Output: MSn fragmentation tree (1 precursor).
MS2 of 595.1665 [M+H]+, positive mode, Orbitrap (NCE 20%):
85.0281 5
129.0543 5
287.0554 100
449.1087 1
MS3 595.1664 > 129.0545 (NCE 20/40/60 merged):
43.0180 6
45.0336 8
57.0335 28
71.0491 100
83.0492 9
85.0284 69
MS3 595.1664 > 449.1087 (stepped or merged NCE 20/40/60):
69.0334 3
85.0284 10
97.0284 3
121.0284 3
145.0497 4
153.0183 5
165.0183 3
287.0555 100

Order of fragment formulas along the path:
C27H31O15+ -(C21H22O12)-> C6H9O3+
C27H31O15+ -(C6H10O4)-> C21H21O11+
Formula	C27H30O15
Class	Flavonoid glycosides
Name	kaempferol-7-O-hexosyl(1-2)deoxyhexoside
Smiles	CC1OC(OC2C(Oc3cc(O)c4c(=O)c(O)c(-c5ccc(O)cc5)oc4c3)OC(CO)C(O)C2O)C(O)C(O)C1O
